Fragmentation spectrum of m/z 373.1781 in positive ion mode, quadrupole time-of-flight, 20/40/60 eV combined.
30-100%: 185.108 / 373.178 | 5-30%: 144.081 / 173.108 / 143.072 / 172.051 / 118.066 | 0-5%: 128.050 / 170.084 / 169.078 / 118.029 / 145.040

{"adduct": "[M+H]+", "neutral_mass": "372.1699", "formula": "C21H20N6O", "groups": "amide; benzene ring; pyrazole", "smiles": "Cc1nn(-c2ccccc2)c(C)c1CNC(=O)c1ccc(-n2cncn2)cc1"}
